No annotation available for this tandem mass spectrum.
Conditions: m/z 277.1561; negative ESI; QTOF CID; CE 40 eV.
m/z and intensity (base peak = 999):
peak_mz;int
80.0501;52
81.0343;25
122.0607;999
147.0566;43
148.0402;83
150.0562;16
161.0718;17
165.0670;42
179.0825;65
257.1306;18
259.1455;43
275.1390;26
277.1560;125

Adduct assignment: [M-H]-. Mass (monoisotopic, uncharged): 278.1630. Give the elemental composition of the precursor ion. C15H21N2O3-. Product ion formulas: 259.1455 C15H19N2O2-, 179.0825 C9H11N2O2-, 148.0402 C8H6NO2-, 122.0607 C7H8NO-, 80.0501 C5H6N-. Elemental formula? C15H22N2O3. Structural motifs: amide, alcohol, pyridine. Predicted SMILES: Cc1cc(C)c(C(=O)NCC(O)C2CCCC2)c(=O)[nH]1.
